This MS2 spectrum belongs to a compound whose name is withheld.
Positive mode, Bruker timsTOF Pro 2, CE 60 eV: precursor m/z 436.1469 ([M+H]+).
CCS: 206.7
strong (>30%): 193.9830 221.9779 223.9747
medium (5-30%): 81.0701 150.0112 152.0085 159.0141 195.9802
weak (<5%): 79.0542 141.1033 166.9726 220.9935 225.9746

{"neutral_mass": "435.1383", "precursor_ion": "C21H27ClN3O3S+", "fragments": "221.9779 C10H5ClNOS+, 193.9830 C9H5ClNS+, 159.0141 C9H5NS+, 81.0701 C6H9+, 79.0542 C6H7+", "formula": "C21H26ClN3O3S", "groups": "amide, carbamate, benzene ring, pyrrolidine, thiazole, aryl chloride", "smiles": "CC1CC(CNC(=O)OC(C)(C)C)CN1C(=O)c1csc(-c2ccc(Cl)cc2)n1"}
